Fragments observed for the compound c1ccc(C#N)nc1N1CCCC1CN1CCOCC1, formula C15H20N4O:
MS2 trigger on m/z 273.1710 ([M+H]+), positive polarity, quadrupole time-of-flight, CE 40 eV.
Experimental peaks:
mz[103.030] = 8 C6H3N2+ / mz[120.056] = 3 C6H6N3+ / mz[130.040] = 3 C7H4N3+ / mz[132.056] = 33 C7H6N3+ / mz[144.056] = 7 C8H6N3+ / mz[158.072] = 25 C9H8N3+ / mz[186.103] = 100 C11H12N3+
